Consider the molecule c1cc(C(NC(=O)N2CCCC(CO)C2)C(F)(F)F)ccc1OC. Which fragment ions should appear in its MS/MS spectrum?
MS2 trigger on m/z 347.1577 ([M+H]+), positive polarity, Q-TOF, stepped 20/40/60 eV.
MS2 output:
  peak 81.0706 / 2
  peak 88.0397 / 5
  peak 98.0968 / 15
  peak 116.1076 / 38
  peak 139.0560 / 53
  peak 142.0866 / 37
  peak 189.0526 / 100
  peak 347.1583 / 63
